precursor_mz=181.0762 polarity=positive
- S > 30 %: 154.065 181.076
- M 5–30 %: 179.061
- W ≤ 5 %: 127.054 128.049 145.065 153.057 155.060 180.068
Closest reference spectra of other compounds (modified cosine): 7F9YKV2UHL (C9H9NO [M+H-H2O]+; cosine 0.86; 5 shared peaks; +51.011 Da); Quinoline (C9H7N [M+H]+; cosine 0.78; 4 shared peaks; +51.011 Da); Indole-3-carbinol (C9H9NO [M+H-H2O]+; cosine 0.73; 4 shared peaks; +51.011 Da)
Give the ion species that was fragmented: [M+H]+
Possible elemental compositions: C12H8N2 (+1.0 ppm)
Q: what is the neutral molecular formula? C12H8N2
Suggested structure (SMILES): c1cnc2c(c1)ccc1cccnc12
Can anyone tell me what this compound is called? 1,10-phenanthroline
MS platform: Orbitrap ID-X
Energy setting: NCE 60
